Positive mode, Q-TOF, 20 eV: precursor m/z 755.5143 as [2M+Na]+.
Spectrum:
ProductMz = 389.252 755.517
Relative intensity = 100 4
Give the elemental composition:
C19H34N4O3
Major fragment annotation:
389.252 C19H34N4NaO3+
